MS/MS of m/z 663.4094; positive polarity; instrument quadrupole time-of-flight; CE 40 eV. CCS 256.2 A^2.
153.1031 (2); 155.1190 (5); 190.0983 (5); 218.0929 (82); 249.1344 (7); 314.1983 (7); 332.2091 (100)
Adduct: [2M+H]+
Neutral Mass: 331.2008
Formula: C17H25N5O2
Fragments: 332.2091 C17H26N5O2+; 249.1344 C12H17N4O2+; 218.0929 C11H12N3O2+
Name: N-methyl-N-(piperidin-4-yl)-2-({1,4,6-trimethyl-1H-pyrazolo[3,4-b]pyridin-3-yl}oxy)acetamide
Smiles: Cc1cc(C)c2c(OCC(=O)N(C)C3CCNCC3)nn(C)c2n1
